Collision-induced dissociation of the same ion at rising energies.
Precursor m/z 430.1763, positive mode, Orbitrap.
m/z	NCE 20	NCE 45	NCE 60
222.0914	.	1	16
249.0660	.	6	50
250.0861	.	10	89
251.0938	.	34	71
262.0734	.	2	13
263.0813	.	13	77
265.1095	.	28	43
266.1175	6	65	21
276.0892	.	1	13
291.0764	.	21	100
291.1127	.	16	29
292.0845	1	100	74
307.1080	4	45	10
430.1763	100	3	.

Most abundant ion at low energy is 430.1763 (C25H24N3O4+); at high energy it is 291.0764 (C17H11N2O3+).
adduct	[M+H]+
fragments	307.1080 C18H15N2O3+, 292.0845 C17H12N2O3+, 291.1127 C18H15N2O2+, 291.0764 C17H11N2O3+, 276.0892 C17H12N2O2+, 266.1175 C17H16NO2+, 265.1095 C17H15NO2+, 263.0813 C16H11N2O2+
formula	C25H23N3O4
smiles	COc1ccc(-c2cc(C(=O)NN=C(C)c3ccc(C)o3)c3ccccc3n2)c(OC)c1
